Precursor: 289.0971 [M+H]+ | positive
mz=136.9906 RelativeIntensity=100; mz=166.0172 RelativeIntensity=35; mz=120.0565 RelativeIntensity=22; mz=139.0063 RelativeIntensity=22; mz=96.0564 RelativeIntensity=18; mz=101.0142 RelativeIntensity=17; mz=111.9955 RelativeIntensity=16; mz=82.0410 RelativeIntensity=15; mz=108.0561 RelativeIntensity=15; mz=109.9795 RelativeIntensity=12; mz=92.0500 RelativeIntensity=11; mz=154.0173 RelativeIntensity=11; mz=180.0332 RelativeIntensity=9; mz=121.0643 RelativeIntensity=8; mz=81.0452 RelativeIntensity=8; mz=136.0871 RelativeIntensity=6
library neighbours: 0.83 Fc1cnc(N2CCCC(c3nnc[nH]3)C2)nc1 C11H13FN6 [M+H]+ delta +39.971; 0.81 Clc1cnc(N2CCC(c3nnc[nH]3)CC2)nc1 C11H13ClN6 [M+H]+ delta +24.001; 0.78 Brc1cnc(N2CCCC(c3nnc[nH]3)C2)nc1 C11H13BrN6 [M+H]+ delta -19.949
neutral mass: 288.0890
candidate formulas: C10H13F5N2O2 (+0.4 ppm), C13H13ClN6 (+2.8 ppm), C8H18FN2O6P (+4.1 ppm), C14H8N8 (+9.1 ppm); 48 CHNOPSFCl formulas within 10 ppm
formula: C13H13ClN6
fragments: 166.0172 C7H5ClN3+, 139.0063 C6H4ClN2+, 136.9906 C6H2ClN2+, 120.0565 C6H6N3+, 96.0564 C4H6N3+
rdbe: 10
smiles: N#Cc1nc(N2CCCC(c3nnc[nH]3)C2)ccc1Cl
instrument: Bruker timsTOF Pro 2
collision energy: 60 eV
ccs: 163.1
